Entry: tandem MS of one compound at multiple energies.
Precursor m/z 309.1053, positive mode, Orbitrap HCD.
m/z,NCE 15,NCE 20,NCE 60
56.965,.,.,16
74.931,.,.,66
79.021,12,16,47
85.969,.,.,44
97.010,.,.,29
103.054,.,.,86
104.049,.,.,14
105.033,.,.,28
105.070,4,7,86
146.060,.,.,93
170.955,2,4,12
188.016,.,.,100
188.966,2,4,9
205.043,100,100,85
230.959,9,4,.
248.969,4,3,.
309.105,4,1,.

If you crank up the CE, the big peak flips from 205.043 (C10H9N2OS+) to 188.016 (C10H6NOS+).
Anyone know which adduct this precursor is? [M+H]+
For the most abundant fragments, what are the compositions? 205.043 C10H9N2OS+, 188.016 C10H6NOS+, 105.070 C8H9+, 103.054 C8H7+
So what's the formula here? C18H16N2OS
Molecular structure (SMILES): CC(Sc1nc(=O)cc(-c2ccccc2)[nH]1)c1ccccc1
